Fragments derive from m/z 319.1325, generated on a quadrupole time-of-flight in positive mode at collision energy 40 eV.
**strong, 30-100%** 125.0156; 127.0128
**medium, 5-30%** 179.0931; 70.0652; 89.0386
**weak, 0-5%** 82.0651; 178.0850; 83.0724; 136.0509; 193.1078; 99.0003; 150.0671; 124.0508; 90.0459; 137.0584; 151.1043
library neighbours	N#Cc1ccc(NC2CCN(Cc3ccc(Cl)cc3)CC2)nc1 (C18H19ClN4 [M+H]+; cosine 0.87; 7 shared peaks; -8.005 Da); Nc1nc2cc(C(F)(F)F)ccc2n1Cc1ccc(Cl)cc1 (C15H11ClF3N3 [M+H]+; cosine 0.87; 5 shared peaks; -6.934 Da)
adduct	[M+H]+
neutral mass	318.1247
formula	C16H19ClN4O
diagnostic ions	125.0156 = chlorobenzyl
groups	tertiary amine, benzene ring, piperazine, aryl chloride
smiles	CN1CCN(c2cncc(OCc3cccc(Cl)c3)n2)CC1
